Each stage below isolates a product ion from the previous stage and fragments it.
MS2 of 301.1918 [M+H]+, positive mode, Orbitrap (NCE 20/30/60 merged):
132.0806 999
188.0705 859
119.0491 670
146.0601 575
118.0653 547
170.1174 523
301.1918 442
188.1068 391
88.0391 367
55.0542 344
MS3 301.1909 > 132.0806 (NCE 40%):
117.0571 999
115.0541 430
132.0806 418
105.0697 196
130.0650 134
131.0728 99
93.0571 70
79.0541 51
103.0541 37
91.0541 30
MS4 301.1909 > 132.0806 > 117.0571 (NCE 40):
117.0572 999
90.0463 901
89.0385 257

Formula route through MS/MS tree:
C18H25N2O2+ -(C9H15NO2)-> C9H10N+ -(CH3)-> C8H7N+
From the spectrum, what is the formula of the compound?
C18H24N2O2
What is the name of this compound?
N-(cyclohexylmethyl)tryptophan
Which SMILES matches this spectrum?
O=C(O)C(Cc1c[nH]c2ccccc12)NCC1CCCCC1
